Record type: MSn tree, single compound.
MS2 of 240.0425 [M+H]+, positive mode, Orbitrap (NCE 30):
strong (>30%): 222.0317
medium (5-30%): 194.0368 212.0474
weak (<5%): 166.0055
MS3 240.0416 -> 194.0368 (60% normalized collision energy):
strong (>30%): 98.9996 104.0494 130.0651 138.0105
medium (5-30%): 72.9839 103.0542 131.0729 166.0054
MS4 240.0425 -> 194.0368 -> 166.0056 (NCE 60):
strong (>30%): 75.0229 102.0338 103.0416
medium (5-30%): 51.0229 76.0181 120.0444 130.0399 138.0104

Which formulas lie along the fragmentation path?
C11H11ClNO3+ -(CH2O2)-> C10H9ClNO+ -(C2H4)-> C8H5ClNO+
Proposed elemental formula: C11H10ClNO3
Which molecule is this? 2-CHLORO-5-(2-OXOPYRROLIDIN-1-YL)BENZOIC ACID
Molecular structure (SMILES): O=C(O)c1cc(N2CCCC2=O)ccc1Cl
